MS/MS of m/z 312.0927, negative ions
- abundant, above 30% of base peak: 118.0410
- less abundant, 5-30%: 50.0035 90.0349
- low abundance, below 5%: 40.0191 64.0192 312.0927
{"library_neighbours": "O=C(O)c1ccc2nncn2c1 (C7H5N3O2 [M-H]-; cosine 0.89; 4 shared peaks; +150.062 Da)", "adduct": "[M-H]-", "neutral_mass": "313.0997", "formula": "C15H15N5OS", "rdbe": "11", "smiles": "CC(=NNC(=O)CCn1nnc2ccccc21)c1cccs1", "instrument": "Orbitrap ID-X, MSn scans merged into one pseudo-MS2", "collision_energy": "NCE 20/30/40/60 merged"}
